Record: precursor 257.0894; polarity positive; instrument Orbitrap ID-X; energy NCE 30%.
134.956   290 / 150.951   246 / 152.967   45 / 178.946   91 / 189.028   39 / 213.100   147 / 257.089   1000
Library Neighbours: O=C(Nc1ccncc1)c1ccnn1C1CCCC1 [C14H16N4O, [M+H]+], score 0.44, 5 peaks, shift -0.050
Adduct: [M+Na]+
Candidate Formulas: C10H16F2N2S (-0.2 ppm), C12H14N2O3 (-1.1 ppm), C7H15ClN6O (+2.5 ppm); 5 CHNOPSFCl formulas within 5 ppm
Formula: C12H14N2O3
Fragments: 213.100 C11H14N2NaO+; 189.028 C7H6N2NaO3+
Neutral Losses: CO2 (carbon dioxide) to 213.100
Smiles: N(C(=O)c1cccc(C(=O)O)n1)C1(C)CCC1
